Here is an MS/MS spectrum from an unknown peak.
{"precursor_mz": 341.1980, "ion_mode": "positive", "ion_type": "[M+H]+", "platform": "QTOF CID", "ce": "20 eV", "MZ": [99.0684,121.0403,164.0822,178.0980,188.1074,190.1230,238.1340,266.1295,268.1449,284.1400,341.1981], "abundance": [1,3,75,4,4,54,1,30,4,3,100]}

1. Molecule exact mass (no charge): 340.1899
2. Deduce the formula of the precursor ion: C19H25N4O2+
3. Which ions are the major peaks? 284.1400 C16H18N3O2+, 268.1449 C16H18N3O+, 266.1295 C16H16N3O+, 190.1230 C12H16NO+, 188.1074 C12H14NO+, 178.0980 C9H12N3O+, 164.0822 C8H10N3O+, 121.0403 C6H5N2O+
4. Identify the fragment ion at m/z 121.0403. C6H5N2O+
5. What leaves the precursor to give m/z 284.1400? C3H7N
6. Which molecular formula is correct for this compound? C19H24N4O2
7. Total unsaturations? 10
8. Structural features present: amide; tertiary amine; benzene ring; morpholine
9. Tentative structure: Cc1ccc(C(=O)N(C)CC2OCCN(C)C2c2ccccc2)nn1
